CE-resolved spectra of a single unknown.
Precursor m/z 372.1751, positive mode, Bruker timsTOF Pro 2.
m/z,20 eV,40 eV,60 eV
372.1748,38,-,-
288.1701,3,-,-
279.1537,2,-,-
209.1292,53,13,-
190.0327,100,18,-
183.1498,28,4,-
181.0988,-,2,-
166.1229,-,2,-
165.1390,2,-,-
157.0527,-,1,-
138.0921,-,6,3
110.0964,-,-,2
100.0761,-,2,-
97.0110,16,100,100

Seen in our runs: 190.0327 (C10H8NOS+) tops the low-energy scan, 97.0110 (C5H5S+) tops the high-energy scan.
Precursor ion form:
[M+H]+
What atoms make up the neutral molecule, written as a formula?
C20H25N3O2S
Structure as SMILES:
C1(=O)CCCCN1C1CCN(C(=O)c2cccn2Cc2cccs2)CC1
